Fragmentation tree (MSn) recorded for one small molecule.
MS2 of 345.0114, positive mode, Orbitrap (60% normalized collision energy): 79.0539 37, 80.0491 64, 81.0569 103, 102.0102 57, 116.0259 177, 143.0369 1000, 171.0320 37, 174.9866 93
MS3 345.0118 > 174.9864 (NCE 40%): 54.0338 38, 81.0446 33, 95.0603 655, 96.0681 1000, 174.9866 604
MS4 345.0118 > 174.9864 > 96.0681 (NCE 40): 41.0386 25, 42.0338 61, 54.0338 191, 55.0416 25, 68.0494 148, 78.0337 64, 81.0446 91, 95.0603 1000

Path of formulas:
C12H15BrClN4O+ -(C7H7ClN2O)-> C5H8BrN2+ -(Br)-> C5H8N2+
1. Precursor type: [M+H]+
2. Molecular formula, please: C12H14BrClN4O
3. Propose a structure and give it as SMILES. c1(Br)c(C)nn(C(=O)Cn2nc(C)c(Cl)c2C)c1C
